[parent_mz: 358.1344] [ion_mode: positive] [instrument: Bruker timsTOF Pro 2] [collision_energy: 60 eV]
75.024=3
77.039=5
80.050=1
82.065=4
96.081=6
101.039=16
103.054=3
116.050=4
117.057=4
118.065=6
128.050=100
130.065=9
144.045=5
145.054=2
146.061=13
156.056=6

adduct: [M+H]+
precursor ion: C17H20N5O2S+
formula: C17H19N5O2S
smiles: O=S(=O)(c1cccc2cnccc12)N1CCCC(Cn2cncn2)C1
